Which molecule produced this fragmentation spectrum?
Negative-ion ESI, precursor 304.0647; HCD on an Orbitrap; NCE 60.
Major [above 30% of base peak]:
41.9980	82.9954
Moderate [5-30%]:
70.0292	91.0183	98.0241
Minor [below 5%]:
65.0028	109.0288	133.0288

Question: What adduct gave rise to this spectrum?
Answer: [M-H]-
Question: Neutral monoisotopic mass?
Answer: 305.0722
Question: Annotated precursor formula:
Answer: C15H14NO4S-
Question: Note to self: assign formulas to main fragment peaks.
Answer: 91.0183 C6H3O-, 82.9954 C4H3S-, 41.9980 CNO-
Question: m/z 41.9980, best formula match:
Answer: CNO-
Question: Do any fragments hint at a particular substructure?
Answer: 41.9980 = cyanate
Question: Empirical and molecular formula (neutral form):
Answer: C15H15NO4S
Question: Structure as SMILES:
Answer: CC(O)(CNC(=O)c1cccs1)c1ccc2c(c1)OCO2
